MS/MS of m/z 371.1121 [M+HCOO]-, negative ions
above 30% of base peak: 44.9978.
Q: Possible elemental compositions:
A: C12H21ClF2N4S (-1.4 ppm), C14H19ClN4O3 (-2.1 ppm), C15H14F4N4 (-4.8 ppm); 34 CHNOPSFCl formulas within 5 ppm
Q: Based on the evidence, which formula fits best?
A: C14H19ClN4O3
Q: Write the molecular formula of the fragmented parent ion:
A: C15H20ClN4O5-
Q: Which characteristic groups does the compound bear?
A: amide; alcohol; urea; pyridine; pyrrolidine; aryl chloride
Q: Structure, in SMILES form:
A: N(C)C(=O)CC1CN(C(=O)NCc2ncccc2Cl)CC1O
Q: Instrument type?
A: Orbitrap ID-X
Q: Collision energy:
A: NCE 60
